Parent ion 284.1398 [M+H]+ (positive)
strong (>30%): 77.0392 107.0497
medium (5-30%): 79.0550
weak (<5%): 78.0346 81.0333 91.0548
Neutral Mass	283.1321
Formula	C16H17N3O2
Groups	benzene ring, pyridine
Smiles	CC(C)Oc1cccc(Cn2nc3ccccn3c2=O)c1
Instrument	Bruker timsTOF Pro 2
Collision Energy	60 eV
Ccs	237.7
